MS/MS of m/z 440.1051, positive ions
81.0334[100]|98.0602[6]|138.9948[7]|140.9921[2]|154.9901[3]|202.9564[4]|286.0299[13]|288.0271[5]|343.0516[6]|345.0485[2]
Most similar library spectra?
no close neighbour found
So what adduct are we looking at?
[M+H]+
Elemental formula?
C19H22ClN3O5S
Major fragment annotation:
343.0516 C14H16ClN2O4S+, 286.0299 C12H13ClNO3S+, 138.9948 C7H4ClO+, 98.0602 C5H8NO+, 81.0334 C5H5O+
Number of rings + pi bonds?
10
Structure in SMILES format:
O=C(CNC(=O)c1cc(S(=O)(=O)N2CCCCC2)ccc1Cl)NCc1ccco1
MS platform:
Bruker timsTOF Pro 2
CE:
stepped 20/40/60 eV
Collision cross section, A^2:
213.1
